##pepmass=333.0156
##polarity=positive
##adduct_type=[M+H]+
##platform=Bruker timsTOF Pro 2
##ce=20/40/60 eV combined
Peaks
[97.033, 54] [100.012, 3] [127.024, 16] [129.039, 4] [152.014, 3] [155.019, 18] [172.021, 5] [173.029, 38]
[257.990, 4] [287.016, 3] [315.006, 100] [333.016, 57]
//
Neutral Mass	332.0079
Precursor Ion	C12H8F3N2O4S+
Fragments	315.006 C12H6F3N2O3S+, 257.990 C12H3FN2O2S+
Neutral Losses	H2O (water) to 315.006
Formula	C12H7F3N2O4S
Rdbe	9
Groups	carboxylic acid; aniline nitrogen; sulfonamide; benzene ring; pyridine; aryl fluoride
Smiles	O=C(O)c1cc(NS(=O)(=O)c2cncc(F)c2)c(F)cc1F
